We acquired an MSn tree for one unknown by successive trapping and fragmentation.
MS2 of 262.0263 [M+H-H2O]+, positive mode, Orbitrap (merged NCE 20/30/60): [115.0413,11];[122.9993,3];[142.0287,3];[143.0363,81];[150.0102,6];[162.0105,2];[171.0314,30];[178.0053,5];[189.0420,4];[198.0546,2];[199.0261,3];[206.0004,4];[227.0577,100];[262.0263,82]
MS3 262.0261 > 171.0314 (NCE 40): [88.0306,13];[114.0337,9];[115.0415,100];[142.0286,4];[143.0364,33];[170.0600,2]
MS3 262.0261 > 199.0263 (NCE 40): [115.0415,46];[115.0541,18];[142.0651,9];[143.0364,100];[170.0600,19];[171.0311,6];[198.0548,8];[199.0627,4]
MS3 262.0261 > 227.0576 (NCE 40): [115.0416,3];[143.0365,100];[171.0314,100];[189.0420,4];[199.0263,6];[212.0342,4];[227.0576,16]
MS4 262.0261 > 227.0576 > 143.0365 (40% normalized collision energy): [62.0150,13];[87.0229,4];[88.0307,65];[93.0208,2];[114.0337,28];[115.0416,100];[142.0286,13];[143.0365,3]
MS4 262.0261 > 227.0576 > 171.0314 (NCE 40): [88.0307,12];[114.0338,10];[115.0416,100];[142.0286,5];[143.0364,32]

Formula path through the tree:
C13H9ClNO3+ -(C3H4ClO)-> C10H5NO2+
C13H9ClNO3+ -(C2H4Cl)-> C11H5NO3+
C13H9ClNO3+ -(Cl)-> C13H9NO3+ -(C3H4O)-> C10H5NO2+
Formula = C13H10ClNO4
Smiles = O=C(O)c1c[nH]cc1-c1cc(Cl)c2c(c1)OCCO2
